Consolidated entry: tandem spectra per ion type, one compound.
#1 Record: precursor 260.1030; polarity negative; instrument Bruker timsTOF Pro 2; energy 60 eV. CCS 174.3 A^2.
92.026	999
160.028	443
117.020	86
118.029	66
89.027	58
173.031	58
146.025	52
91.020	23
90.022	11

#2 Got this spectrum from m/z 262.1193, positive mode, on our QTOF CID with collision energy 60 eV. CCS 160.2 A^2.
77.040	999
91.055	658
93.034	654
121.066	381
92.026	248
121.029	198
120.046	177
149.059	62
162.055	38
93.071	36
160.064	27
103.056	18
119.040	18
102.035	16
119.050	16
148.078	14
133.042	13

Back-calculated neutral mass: 261.1103 from 260.1030 as [M-H]-; 261.1120 from 262.1193 as [M+H]+.
Neutral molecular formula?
C13H15N3O3
Which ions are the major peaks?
from the [M-H]- precursor, 146.025 C8H4NO2-; 118.029 C7H4NO-; 117.020 C7H3NO-; 92.026 C4H2N3-; 89.027 C6H3N-
What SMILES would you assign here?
CCOc1cccc(C(=O)Nc2nonc2CC)c1
Putative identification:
3-ethoxy-N-(4-ethyl-1,2,5-oxadiazol-3-yl)benzamide
